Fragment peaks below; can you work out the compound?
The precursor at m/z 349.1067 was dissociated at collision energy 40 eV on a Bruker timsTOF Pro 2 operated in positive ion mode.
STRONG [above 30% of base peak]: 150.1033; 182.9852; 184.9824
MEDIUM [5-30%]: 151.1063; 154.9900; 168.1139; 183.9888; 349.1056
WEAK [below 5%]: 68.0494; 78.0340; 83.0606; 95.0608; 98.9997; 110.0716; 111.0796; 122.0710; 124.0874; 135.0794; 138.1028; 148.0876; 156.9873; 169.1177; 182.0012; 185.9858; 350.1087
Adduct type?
[M+H]+
Elemental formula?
C16H17ClN4O3
Annotation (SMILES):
CCc1nnc2n1CC(NC(=O)c1cc(Cl)c3c(c1)OCO3)CC2
